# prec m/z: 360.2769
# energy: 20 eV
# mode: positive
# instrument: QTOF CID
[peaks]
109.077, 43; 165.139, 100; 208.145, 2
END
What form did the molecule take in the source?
[M+H]+
Neutral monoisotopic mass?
359.2685
Best-fit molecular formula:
C20H33N5O
Which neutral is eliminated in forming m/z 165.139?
C10H17N3O
Hydrogen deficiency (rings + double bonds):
7
Compound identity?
[(1-tert-butyl-3,5-dimethyl-1H-pyrazol-4-yl)methyl][(1-methyl-1H-imidazol-2-yl)(oxan-4-yl)methyl]amine
Structure, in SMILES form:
Cc1nn(C(C)(C)C)c(C)c1CNC(c1nccn1C)C1CCOCC1
